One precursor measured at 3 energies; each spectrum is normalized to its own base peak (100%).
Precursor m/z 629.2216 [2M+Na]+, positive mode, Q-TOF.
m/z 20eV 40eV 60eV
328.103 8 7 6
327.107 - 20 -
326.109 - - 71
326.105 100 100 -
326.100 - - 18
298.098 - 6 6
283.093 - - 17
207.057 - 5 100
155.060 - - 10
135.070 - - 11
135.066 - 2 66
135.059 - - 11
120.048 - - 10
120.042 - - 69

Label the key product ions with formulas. 326.105 C14H17N5NaOS+, 120.042 C5H7NNaO+. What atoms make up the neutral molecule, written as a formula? C14H17N5OS. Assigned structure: C=CCNC(=O)C(C)SCc1nnnn1-c1ccccc1.
